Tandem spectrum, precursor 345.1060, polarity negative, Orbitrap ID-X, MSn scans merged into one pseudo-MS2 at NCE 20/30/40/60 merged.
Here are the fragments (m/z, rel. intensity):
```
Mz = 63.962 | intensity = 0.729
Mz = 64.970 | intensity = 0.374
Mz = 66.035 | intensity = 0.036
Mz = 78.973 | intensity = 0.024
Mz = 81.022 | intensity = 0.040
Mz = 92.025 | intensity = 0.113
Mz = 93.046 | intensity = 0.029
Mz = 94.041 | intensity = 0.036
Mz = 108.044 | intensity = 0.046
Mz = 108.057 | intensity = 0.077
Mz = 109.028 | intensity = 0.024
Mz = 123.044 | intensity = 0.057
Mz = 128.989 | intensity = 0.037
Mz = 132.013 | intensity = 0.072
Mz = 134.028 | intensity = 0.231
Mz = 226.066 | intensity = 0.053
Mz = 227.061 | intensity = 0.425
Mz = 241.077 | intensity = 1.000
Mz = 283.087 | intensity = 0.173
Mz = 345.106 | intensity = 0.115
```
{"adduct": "[M-H]-", "formula": "C13H22N4O3S2", "smiles": "CSCC(C)(O)CNc1ccc(S(=O)(=O)NCC2CC2)nn1"}
